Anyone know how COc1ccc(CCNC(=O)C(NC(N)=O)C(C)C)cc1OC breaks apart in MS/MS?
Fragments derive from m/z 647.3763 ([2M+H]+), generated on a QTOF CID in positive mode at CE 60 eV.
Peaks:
dominant	165.092 [C10H13O2+]
intermediate	72.080 [C4H10N+] 115.087 [C5H11N2O+] 182.118 [C10H16NO2+]
minor	150.067 [C7H8N3O+] 167.097 209.033
CCS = 236.7
